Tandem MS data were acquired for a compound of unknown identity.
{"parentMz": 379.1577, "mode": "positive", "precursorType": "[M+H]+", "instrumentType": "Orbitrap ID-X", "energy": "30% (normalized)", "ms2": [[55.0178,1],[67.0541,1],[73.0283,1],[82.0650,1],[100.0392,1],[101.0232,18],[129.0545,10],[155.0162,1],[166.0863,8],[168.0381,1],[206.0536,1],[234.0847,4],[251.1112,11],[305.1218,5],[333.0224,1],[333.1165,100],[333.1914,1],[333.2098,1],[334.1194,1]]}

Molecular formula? C15H21F3N4O4. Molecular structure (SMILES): CCOC(=O)CCC(=O)N1CCC(n2nc(C(F)(F)F)n(C)c2=O)CC1.
